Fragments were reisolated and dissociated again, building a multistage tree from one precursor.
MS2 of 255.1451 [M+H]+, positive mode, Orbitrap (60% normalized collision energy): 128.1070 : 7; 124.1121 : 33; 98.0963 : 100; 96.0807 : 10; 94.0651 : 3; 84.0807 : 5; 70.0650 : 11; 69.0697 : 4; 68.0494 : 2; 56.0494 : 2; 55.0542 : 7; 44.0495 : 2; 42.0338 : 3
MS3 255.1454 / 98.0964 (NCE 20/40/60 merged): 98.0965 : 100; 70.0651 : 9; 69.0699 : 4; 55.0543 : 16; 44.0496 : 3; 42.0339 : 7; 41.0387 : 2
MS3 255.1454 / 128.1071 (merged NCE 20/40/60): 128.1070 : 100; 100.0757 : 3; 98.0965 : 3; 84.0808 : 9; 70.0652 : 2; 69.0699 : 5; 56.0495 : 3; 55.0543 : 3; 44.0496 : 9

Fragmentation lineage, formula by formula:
C11H19N4O3+, minus C5H7N3O3 gives C6H12N+
C11H19N4O3+, minus C4H5N3O2 gives C7H14NO+
FORMULA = C11H18N4O3
NAME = Pimonidazole
SMILES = O=[N+]([O-])c1nccn1CC(O)CN1CCCCC1
